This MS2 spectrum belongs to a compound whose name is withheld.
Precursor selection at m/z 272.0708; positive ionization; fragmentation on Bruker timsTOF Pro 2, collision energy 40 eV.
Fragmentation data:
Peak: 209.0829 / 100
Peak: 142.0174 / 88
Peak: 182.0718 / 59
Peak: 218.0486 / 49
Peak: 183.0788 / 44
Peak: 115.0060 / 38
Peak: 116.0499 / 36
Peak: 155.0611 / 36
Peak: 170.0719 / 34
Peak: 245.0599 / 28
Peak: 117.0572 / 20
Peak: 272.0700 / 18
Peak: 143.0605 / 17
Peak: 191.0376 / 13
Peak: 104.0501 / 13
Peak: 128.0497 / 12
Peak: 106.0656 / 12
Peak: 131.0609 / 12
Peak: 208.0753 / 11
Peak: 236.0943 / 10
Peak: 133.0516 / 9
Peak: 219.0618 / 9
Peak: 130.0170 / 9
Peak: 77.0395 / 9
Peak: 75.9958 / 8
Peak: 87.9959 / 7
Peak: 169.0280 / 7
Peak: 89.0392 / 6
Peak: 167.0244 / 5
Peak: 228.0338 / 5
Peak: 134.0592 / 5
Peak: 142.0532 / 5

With [M+H]+ as the ion type, we get M = 272.0708 - 1.0073 = 271.0635.
Considering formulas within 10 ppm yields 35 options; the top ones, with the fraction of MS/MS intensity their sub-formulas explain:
C9H11FN5O2P +0.3 ppm, 90%
C8H7F2N7O2 +2.2 ppm, 99%
C13H10ClN5 +3.9 ppm, 99%
Result: C13H10ClN5 (+3.9 ppm, RDBE 11). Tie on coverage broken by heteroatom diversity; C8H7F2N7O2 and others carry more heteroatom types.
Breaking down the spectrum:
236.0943 C13H10N5+, loss of hydrogen chloride (ClH)
143.0605 C9H7N2+, loss of C4H4ClN3
142.0532 C9H6N2+, loss of C4H5ClN3
130.0170 C4H5ClN3+, loss of C9H6N2
128.0497 C9H6N+, loss of C4H5ClN4
115.0060 C4H4ClN2+, loss of C9H7N3
77.0395 C6H5+, loss of C7H6ClN5; phenyl
Result: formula C13H10ClN5, SMILES Clc1cncnc1Nc1cnn(-c2ccccc2)c1
